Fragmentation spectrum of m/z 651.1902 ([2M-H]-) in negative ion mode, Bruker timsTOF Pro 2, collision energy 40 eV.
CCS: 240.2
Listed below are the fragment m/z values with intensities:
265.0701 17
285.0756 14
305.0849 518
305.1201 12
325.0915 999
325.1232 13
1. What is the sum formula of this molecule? C14H13F3N4O2
2. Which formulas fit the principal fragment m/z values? 325.0915 C14H12F3N4O2-
3. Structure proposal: c1cc2[nH]cnc2cc1C(=O)N1CC(C(N)=O)C(C(F)(F)F)C1
4. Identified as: (3S,4S)-1-(1H-1,3-benzodiazole-5-carbonyl)-4-(trifluoromethyl)pyrrolidine-3-carboxamide
